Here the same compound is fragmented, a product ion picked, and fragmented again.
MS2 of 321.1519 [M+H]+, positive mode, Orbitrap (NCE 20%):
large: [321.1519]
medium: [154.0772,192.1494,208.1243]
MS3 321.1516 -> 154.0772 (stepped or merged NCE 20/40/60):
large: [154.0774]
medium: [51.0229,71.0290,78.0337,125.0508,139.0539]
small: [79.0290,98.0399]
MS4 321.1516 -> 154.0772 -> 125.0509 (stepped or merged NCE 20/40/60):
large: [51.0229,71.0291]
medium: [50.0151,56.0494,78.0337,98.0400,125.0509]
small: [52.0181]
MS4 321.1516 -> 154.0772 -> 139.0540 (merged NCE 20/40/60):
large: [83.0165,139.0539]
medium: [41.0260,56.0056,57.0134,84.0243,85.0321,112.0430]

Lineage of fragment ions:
C16H19F2N4O+ -(C9H10FNO)-> C7H9FN3+ -(CH3N)-> C6H6FN2+
C16H19F2N4O+ -(C9H10FNO)-> C7H9FN3+ -(CH3)-> C6H6FN3+
1. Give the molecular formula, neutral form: C16H18F2N4O
2. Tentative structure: Fc1c(CC)ncnc1N1CCC(COc2ccc(F)cn2)C1
